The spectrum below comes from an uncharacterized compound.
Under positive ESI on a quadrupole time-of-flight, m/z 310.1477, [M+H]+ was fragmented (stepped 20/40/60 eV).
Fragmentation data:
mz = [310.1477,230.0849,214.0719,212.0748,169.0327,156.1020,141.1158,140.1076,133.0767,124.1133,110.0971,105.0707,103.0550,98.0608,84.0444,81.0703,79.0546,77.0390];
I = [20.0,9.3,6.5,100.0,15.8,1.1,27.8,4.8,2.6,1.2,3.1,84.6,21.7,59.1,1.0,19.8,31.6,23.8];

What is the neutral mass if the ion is [M+H]+? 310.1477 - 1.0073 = 309.1404 Da.
Taking C16H23NO3S from the 26 candidates at 10 ppm (+1.8 ppm error, RDBE 6).
Here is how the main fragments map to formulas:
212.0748 C10H14NO2S+, loss of C6H10O
141.1158 C8H15NO+, loss of C8H9O2S
105.0707 C8H9+, loss of C8H15NO3S
103.0550 C8H7+, loss of C8H17NO3S
98.0608 C5H8NO+, loss of C11H16O2S
79.0546 C6H7+, loss of C10H17NO3S
77.0390 C6H5+, loss of C10H19NO3S; phenyl
Bond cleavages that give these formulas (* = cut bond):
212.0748 *CCN(*)S(=O)(=O)c1cccc(CC)c1
141.1158 *N1CCOC2CCCCC21
105.0707 *c1cccc(CC)c1
103.0550 *c1cccc(CC)c1
The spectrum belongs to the C16H23NO3S compound CCc1cccc(S(=O)(=O)N2CCOC3CCCCC32)c1.
